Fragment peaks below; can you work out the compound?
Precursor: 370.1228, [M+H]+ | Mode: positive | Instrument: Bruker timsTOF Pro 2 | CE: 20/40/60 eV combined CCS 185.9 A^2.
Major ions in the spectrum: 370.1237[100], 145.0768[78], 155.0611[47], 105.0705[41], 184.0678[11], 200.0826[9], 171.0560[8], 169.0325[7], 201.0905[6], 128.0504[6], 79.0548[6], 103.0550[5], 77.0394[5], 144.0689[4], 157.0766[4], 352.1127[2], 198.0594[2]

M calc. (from [M+H]+): 370.1228 - 1.0073 = 369.1155 Da
formula_candidates=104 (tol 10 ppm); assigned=C19H19N3O3S; error=+2.2 ppm; rdbe=12
Candidate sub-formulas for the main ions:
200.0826 C11H10N3O+, loss of C8H10O2S
184.0678 C8H12N2OS+, loss of C11H8NO2
171.0560 C10H7N2O+, loss of C9H13NO2S
169.0325 C8H9O2S+, loss of C11H11N3O
155.0611 C10H7N2+, loss of C9H13NO3S
145.0768 C9H9N2+, loss of C10H11NO3S
128.0504 C9H6N+, loss of C10H14N2O3S
105.0705 C8H9+, loss of C11H11N3O3S
103.0550 C8H7+, loss of C11H13N3O3S
The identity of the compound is Cc1ccc(C)c(S(=O)(=O)NCC(=O)Nc2cccc3cccnc23)c1, formula C19H19N3O3S.
